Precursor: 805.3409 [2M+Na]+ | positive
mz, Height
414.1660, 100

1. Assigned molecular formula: C20H21N7O2
2. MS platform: Bruker timsTOF Pro 2
3. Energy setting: 60 eV
4. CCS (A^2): 276.9
